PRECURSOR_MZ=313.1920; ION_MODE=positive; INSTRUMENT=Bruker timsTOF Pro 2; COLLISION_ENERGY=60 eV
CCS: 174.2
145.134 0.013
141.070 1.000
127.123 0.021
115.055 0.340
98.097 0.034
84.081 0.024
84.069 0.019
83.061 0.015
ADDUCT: [M+H]+
NEUTRAL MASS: 312.1838
FORMULA: C19H24N2O2
FRAGMENTS: 141.070 C11H9+; 98.097 C6H12N+
SMILES: CC(O)CN1CCN(C(=O)Cc2ccc3ccccc3c2)CC1
NAME: 1-[4-(2-hydroxypropyl)piperazin-1-yl]-2-(naphthalen-2-yl)ethan-1-one
